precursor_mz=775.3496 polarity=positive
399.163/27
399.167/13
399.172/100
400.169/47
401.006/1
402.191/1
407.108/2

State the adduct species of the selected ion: [2M+Na]+. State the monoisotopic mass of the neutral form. 376.1787. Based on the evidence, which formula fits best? C23H24N2O3. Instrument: Bruker timsTOF Pro 2. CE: 60 eV. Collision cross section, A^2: 269.2.
